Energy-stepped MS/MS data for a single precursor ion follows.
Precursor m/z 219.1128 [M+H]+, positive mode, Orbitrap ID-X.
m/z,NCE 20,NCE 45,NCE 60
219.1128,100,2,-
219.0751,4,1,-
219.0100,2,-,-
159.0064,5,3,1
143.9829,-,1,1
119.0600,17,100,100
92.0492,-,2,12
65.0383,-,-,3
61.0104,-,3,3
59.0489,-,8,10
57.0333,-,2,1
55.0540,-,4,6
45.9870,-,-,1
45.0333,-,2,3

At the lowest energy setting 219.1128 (C12H15N2O2+) is the base peak; at the highest, 119.0600 (C7H7N2+) is.
- Fragment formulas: 119.0600 C7H7N2+
- Which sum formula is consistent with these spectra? C12H14N2O2
- Suggested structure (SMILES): CC(C)C(C(=O)O)n1cnc2ccccc21
